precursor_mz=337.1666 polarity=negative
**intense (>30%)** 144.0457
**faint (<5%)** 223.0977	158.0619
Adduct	[M-H]-
Formula	C19H22N4O2
Precursor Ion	C19H21N4O2-
Fragments	144.0457 C9H6NO-
Smiles	n1(C(C)(C)C)nc(C)cc1NC(=O)COc1cccc2cccnc12
Instrument	Bruker timsTOF Pro 2
Collision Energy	40 eV
Ccs	186.9
